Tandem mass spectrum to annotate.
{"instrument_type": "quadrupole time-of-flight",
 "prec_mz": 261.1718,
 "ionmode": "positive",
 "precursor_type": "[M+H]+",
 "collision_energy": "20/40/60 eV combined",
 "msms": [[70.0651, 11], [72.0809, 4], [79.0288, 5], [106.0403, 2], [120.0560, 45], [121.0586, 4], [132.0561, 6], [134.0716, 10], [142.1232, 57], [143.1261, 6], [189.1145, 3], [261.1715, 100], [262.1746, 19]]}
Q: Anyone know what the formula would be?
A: C14H20N4O
Q: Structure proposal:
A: CC1CN(Cc2cnc3ncccn23)C(C)(C)CO1
